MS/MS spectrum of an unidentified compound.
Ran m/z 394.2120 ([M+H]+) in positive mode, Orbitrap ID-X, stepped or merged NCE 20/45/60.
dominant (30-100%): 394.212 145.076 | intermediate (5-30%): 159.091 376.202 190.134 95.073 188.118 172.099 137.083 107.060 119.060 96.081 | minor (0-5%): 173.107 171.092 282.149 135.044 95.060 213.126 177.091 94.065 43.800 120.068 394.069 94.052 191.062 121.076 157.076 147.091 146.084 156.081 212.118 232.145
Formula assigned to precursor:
C23H28N3O3+
Losses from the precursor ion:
H2O (water) to 376.202
What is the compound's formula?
C23H27N3O3
2D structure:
O1c2c(cccc2OCC(=O)N2CCC3CN(c4ccccn4)CC32)CC1(C)C
